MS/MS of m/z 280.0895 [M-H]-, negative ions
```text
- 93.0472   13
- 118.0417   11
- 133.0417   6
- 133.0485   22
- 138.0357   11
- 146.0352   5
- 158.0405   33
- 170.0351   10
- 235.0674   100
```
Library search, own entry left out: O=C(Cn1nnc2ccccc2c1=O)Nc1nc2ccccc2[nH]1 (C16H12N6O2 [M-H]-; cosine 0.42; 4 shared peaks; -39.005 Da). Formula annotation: C16H12FN3O. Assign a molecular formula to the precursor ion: C16H11FN3O-. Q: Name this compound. 2-[2-(5-fluoro-2-methylphenyl)ethenyl]-3H,4H-pyrido[3,4-d]pyrimidin-4-one. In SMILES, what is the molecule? c1(F)ccc(C)c(C=Cc2nc3cnccc3c(=O)[nH]2)c1. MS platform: Bruker timsTOF Pro 2. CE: 60 eV. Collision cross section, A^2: 167.6.
